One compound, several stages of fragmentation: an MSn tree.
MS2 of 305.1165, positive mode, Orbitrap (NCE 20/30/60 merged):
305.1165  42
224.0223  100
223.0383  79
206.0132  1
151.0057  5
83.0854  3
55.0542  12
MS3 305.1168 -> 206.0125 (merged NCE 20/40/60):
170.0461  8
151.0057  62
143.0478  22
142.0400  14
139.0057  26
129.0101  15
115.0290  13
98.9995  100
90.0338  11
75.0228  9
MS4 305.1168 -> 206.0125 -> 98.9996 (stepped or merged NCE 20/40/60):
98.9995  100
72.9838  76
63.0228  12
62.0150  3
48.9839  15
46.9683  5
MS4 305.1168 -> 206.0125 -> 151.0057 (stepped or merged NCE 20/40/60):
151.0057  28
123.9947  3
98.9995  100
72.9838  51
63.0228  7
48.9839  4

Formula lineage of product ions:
C15H18ClN4O+ -(C6H13N)-> C9H5ClN3O+ -(C2HNO)-> C7H4ClN2+
Q: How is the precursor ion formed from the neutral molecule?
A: [M+H]+
Q: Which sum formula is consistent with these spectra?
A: C15H17ClN4O
Q: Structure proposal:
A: O=C(NC1CCCCC1)c1ncn(-c2ccc(Cl)cc2)n1
